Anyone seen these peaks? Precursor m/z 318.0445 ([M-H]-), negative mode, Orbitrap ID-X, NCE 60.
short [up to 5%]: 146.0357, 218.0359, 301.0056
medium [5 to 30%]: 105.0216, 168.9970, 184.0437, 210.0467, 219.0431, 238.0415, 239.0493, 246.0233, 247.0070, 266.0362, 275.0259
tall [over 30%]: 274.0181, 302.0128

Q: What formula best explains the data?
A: C15H11ClFN3O2
Q: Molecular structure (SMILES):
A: COc1cc2ncnc(Nc3ccc(F)c(Cl)c3)c2cc1O
